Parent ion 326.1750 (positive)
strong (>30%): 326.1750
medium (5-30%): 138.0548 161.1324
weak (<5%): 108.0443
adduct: [M+H]+
neutral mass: 325.1678
formula: C20H23NO3
precursor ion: C20H24NO3+
fragments: 161.1324 C12H17+; 138.0548 C7H8NO2+
smiles: CC(C)Cc1ccc(C(C)C(=O)Nc2ccc3c(c2)OCO3)cc1
instrument: Orbitrap ID-X
collision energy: 20% (normalized)
